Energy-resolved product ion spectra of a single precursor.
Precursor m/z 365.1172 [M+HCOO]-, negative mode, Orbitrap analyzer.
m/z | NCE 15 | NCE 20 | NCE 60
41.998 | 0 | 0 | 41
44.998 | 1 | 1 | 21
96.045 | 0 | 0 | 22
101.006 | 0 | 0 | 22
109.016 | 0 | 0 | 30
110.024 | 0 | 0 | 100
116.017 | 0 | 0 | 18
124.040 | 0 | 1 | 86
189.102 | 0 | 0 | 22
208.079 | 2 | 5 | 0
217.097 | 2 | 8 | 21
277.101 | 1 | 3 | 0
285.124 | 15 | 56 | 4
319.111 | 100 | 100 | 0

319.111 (C16H19N2O3S-) rules the low-energy spectrum, and 110.024 (C5H4NO2-) rules the high-energy one.
Which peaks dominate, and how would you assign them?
319.111 C16H19N2O3S-; 285.124 C16H17N2O3-; 217.097 C12H13N2O2-; 189.102 C11H13N2O-; 124.040 C6H6NO2-; 116.017 C4H6NOS-; 110.024 C5H4NO2-; 109.016 C5H3NO2-
Which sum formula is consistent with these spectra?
C16H20N2O3S
Identify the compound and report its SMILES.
C1(C)SCC(=O)N(CC(=O)Nc2c(C)cc(C)cc2C)C1=O
